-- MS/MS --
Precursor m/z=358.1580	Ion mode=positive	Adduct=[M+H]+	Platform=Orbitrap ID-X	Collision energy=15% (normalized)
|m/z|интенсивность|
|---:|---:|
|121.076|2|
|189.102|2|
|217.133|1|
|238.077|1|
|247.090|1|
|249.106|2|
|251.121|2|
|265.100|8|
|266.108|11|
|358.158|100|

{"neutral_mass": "357.1511", "formula": "C19H23N3O2S", "fragments": "266.108 C13H18N2O2S+, 265.100 C13H17N2O2S+", "smiles": "O=S1(=Nc2ccccc2)CCC2(CC1)CN(c1ccccn1)CCO2"}
